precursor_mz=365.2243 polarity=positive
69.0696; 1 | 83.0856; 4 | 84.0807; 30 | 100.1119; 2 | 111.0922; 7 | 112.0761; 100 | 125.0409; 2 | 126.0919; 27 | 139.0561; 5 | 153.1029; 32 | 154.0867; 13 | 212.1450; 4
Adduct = [M+H]+
Neutral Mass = 364.2162
Formula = C20H29FN2O3
Fragments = 154.0867 C8H12NO2+; 126.0919 C7H12NO+; 112.0761 C6H10NO+; 111.0922 C6H11N2+; 84.0807 C5H10N+
Smiles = CC(=O)N1CCCC(C(=O)NC(COc2ccccc2F)C(C)(C)C)C1
Instrument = Bruker timsTOF Pro 2
Collision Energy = 40 eV
Ccs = 186.2
